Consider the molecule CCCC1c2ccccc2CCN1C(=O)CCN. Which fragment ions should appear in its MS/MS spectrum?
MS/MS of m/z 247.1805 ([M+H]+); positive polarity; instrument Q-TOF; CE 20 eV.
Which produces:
strong (>30%): 247.1810 [C15H23N2O+] 230.1545 [C15H20NO+] 176.1439 [C12H18N+] 159.1174 [C12H15+] 117.0704 [C9H9+]
medium (5-30%): 218.1544 [C14H20NO+]
weak (<5%): 134.0965 [C9H12N+]
